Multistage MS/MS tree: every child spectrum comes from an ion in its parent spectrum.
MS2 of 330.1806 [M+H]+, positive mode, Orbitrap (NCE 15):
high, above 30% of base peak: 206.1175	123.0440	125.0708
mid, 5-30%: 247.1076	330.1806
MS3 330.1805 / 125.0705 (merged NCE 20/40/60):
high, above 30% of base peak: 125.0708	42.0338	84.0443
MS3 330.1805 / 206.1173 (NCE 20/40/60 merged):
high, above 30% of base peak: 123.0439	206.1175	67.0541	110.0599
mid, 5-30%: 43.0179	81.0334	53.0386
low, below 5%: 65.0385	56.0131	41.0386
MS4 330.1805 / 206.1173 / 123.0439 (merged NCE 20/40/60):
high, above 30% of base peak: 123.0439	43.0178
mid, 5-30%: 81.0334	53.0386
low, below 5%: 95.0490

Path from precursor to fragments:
C18H24N3O3+, minus C12H15NO2 gives C6H9N2O+
C18H24N3O3+, minus C6H8N2O gives C12H16NO2+, minus C5H9N gives C7H7O2+
{"formula": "C18H23N3O3", "smiles": "Cc1cc(OC2CCN(C(=O)c3cc(C)oc3C)CC2)nc(C)n1"}
